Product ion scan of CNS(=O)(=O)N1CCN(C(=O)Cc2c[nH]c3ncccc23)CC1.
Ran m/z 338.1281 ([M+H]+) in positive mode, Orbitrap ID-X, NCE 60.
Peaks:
m/z  I  assignment
87.091  15  C4H11N2+
131.060  100  C8H7N2+
132.068  7  C8H8N2+
159.055  11  C9H7N2O+
